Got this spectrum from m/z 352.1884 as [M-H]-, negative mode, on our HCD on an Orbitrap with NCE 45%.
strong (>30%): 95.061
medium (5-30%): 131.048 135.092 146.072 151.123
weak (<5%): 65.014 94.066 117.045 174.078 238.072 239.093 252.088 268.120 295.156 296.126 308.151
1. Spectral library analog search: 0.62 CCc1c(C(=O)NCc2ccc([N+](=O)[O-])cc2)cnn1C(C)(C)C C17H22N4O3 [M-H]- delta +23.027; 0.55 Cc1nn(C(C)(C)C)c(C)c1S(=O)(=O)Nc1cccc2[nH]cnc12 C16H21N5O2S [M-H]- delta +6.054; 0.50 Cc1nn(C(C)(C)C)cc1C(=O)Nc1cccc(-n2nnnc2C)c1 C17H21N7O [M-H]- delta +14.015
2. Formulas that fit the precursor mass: C18H31N3S2 (-0.7 ppm), C18H23N7O (-2.1 ppm), C16H32ClNO5 (-3.5 ppm), C20H32ClNS (+3.6 ppm); 18 CHNOPSFCl formulas within 5 ppm
3. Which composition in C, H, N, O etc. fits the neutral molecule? C18H23N7O
4. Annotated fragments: 174.078 C8H8N5-; 151.123 C9H15N2-; 146.072 C8H8N3-; 135.092 C8H11N2-; 95.061 C5H7N2-
5. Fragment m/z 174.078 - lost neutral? C10H14N2O
6. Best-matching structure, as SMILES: CCc1c(C(=O)Nc2cccc(-c3nnnn3C)c2)cnn1C(C)(C)C
